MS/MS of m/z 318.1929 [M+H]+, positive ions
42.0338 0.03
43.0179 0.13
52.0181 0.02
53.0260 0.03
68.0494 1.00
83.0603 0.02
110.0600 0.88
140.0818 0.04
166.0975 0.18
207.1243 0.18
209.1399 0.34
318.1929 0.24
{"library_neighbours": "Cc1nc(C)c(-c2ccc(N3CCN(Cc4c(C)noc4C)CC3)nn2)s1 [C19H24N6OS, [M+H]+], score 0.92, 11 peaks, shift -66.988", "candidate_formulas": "C8H25ClFN9O (+0.5 ppm), C16H23N5O2 (+1.4 ppm), C13H24FN5O3 (-2.2 ppm), C13H27ClF3N3 (+3.4 ppm), C14H28N3O3P (-3.8 ppm); 9 CHNOPSFCl formulas within 5 ppm", "formula": "C16H23N5O2", "precursor_ion": "C16H24N5O2+", "groups": "methoxy, tertiary amine, piperazine, pyrimidine", "smiles": "COc1cc(C)nc(N2CCN(Cc3c(C)noc3C)CC2)n1", "instrument": "Orbitrap ID-X, MSn scans merged into one pseudo-MS2", "collision_energy": "stepped or merged NCE 20/30/40/60"}
